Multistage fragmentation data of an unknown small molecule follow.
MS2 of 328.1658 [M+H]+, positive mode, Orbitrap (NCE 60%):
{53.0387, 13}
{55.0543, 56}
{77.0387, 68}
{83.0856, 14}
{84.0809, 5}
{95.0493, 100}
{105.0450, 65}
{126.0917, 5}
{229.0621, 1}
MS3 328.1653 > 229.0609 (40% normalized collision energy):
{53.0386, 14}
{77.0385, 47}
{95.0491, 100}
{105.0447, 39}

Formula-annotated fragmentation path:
C18H22N3O3+ -(C6H13N)-> C12H9N2O3+
Formula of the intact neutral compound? C18H21N3O3. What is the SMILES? c1(C(=O)N2CCC(C)CC2)nn(-c2ccccc2)c(=O)cc1OC.
